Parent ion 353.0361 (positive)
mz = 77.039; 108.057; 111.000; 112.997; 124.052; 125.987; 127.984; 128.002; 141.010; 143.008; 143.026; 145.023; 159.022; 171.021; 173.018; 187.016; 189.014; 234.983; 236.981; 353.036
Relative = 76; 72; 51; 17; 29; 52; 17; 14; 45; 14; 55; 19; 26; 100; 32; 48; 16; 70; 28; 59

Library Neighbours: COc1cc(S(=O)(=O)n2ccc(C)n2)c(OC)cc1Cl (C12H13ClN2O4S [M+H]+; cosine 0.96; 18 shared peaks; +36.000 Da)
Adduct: [M+H]+
Formula: C15H13ClN2O4S
Fragments: 234.983 C8H8ClO4S+, 171.021 C8H8ClO2+, 143.026 C7H8ClO+, 141.010 C7H6ClO+, 111.000 C6H4Cl+, 77.039 C6H5+
Diagnostic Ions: 77.039 = phenyl
Groups: methoxy, benzene ring, imidazole, aryl chloride
Smiles: COc1cc(S(=O)(=O)n2cnc3ccccc32)c(OC)cc1Cl
Instrument: Bruker timsTOF Pro 2
Collision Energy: 20/40/60 eV combined
Ccs: 174.8
